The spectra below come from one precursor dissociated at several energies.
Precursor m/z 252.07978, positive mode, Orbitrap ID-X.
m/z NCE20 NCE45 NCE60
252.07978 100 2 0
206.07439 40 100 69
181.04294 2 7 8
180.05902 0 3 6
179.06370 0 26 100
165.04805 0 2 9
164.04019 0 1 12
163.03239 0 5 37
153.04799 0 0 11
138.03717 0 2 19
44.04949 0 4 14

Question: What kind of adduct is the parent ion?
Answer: [M+H]+
Question: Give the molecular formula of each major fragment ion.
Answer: 206.07439 C10H12N3S+, 164.04019 C8H8N2S+, 163.03239 C8H7N2S+, 44.04949 C2H6N+
Question: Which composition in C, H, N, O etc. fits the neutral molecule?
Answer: C11H13N3O2S
Question: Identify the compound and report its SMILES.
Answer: Cc1sc2ncnc(NC(C)C(=O)O)c2c1C
